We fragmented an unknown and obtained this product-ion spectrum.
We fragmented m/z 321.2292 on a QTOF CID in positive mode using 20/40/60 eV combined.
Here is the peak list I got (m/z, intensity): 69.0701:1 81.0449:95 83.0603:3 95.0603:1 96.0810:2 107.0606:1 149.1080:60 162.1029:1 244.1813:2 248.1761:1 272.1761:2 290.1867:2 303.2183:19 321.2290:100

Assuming [M+H]+, what neutral mass results? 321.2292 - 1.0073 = 320.2219 Da.
Exam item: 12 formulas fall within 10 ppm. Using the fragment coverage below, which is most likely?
C10H28N10S 0.0 ppm, 56%
C17H28N4O2 +2.2 ppm, 99%
C10H25FN10O +7.0 ppm, 66%
C12H26F2N8 -9.1 ppm, 55%
C15H27F3N4 +9.8 ppm, 56%
Highest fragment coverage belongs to C17H28N4O2, which deviates by +2.2 ppm and has RDBE 6.
Assigned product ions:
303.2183 C17H27N4O+, loss of water (H2O)
149.1080 C9H13N2+, loss of C8H16N2O2
83.0603 C4H7N2+, loss of C13H22N2O2
81.0449 C4H5N2+, loss of C13H24N2O2
Taken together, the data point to CNC(=O)CC1(O)CCCN(Cc2ccn(C3CCCC3)n2)C1 (C17H28N4O2).
